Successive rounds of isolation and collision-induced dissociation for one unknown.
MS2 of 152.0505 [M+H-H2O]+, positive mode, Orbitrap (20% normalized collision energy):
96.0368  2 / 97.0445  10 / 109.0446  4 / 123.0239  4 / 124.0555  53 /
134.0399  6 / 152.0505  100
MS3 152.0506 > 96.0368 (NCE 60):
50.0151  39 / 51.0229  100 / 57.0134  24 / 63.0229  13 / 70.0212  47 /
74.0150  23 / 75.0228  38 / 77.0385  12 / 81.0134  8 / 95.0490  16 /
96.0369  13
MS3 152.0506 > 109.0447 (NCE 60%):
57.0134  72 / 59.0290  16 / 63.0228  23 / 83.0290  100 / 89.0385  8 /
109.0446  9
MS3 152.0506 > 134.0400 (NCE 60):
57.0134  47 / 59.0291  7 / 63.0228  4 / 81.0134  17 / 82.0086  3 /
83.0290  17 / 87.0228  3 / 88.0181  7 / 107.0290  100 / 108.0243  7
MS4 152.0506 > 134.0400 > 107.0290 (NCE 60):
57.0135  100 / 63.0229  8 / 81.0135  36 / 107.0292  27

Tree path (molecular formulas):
C8H7FNO+ -(C2H2NO)-> C6H5F+
C8H7FNO+ -(CHNO)-> C7H6F+
C8H7FNO+ -(H2O)-> C8H5FN+ -(CHN)-> C7H4F+
Chemical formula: C8H8FNO2. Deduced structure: CNc1ccc(F)cc1C(=O)O.
